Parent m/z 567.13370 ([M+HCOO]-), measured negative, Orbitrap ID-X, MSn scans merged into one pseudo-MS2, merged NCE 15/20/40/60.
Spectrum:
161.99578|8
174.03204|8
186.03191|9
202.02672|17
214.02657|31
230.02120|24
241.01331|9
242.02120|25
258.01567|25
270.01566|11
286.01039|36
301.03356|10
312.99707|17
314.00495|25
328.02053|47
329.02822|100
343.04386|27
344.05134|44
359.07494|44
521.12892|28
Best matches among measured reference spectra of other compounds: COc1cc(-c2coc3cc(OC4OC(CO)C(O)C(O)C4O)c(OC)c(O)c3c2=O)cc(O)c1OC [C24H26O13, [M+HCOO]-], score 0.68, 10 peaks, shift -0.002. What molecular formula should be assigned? C24H26O13. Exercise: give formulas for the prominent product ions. 521.12892 C24H25O13-, 359.07494 C18H15O8-, 344.05134 C17H12O8-, 286.01039 C14H6O7-, 214.02657 C12H6O4-. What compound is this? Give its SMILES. O(c1cc2occ(-c3cc(O)c(OC)cc3OC)c(=O)c2c(O)c1OC)C1OC(CO)C(O)C(O)C1O.
